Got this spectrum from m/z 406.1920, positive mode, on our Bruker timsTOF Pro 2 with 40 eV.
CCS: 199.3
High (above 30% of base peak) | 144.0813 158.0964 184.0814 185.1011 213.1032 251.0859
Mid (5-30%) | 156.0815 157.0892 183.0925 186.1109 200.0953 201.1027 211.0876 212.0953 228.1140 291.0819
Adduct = [M+H]+
Neutral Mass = 405.1835
Candidate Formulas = C18H35Cl2F2NS (+2.9 ppm), C19H27N5O3S (+3.1 ppm), C15H33ClFN3O4S (-4.2 ppm), C10H26F2N9O4P (+8.3 ppm); 103 CHNOPSFCl formulas within 10 ppm
Formula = C19H27N5O3S
Fragments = 228.1140 C13H14N3O+, 211.0876 C13H11N2O+, 183.0925 C12H11N2+
Smiles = CCC(CC)NC(=O)c1nnn(-c2cccc3c2CCN(S(C)(=O)=O)C3)c1C
